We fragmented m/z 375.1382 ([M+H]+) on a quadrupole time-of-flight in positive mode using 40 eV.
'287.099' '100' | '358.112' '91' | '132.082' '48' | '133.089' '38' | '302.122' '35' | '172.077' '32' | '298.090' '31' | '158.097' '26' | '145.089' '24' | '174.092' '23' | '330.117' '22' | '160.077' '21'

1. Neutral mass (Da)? 374.1300
2. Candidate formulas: C14H25F2O7P (+0.9 ppm), C19H22N2O4S (+2.4 ppm), C9H21ClF2N10S (-5.0 ppm); 113 CHNOPSFCl formulas within 10 ppm
3. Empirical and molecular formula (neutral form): C19H22N2O4S
4. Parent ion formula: C19H23N2O4S+
5. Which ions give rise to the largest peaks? 358.112 C19H20NO4S+; 302.122 C17H20NO2S+; 298.090 C17H16NO2S+; 172.077 C11H10NO+; 158.097 C11H12N+; 145.089 C10H11N+; 133.089 C9H11N+; 132.082 C9H10N+
6. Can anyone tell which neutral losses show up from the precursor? H3N (ammonia) to 358.112
7. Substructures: amide; sulfone; aniline nitrogen; benzene ring
8. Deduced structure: CS(=O)(=O)c1cccc(OCCN2CCCc3c(C(N)=O)cccc32)c1
9. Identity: 1-[2-(3-methanesulfonylphenoxy)ethyl]-1,2,3,4-tetrahydroquinoline-5-carboxamide
